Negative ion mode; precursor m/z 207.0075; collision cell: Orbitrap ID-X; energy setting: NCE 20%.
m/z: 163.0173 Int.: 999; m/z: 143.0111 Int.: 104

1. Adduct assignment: [M-H]-
2. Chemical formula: C8H4F4O2
3. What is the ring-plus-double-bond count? 5
4. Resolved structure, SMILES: O=C(O)c1c(F)cccc1C(F)(F)F
5. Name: 2-Fluoro-6-(trifluoromethyl)benzoic acid
